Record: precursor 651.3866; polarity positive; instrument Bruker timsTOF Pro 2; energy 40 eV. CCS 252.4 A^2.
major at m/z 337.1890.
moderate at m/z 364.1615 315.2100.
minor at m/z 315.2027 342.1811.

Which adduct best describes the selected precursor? [2M+Na]+. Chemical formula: C19H26N2O2. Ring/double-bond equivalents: 8.
